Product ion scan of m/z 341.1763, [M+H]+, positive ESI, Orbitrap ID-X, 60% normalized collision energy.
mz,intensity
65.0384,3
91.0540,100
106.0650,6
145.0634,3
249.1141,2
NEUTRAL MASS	340.1688
FORMULA	C22H20N4
NAME	DBeQ
SMILES	c1ccc(CNc2nc(NCc3ccccc3)c3ccccc3n2)cc1
